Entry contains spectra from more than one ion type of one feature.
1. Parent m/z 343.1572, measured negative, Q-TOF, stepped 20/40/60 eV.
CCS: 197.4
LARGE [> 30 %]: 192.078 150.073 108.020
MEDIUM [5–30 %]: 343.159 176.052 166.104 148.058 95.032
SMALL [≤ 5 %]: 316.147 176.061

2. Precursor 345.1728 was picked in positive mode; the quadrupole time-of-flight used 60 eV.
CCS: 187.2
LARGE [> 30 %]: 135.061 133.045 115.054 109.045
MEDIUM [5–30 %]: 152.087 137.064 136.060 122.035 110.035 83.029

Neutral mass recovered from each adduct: 344.1645 from 343.1572 as [M-H]-, 344.1655 from 345.1728 as [M+H]+.
formula: C18H21FN4O2
fragments: from the [M-H]- precursor, 192.078 C9H10N3O2-, 150.073 C9H9FN-, 148.058 C9H7FN-, 108.020 C4H2N3O-, 95.032 C6H4F-
smiles: O=C(Nc1cnn(CC2CCCO2)c1)NC1CC1c1cccc(F)c1
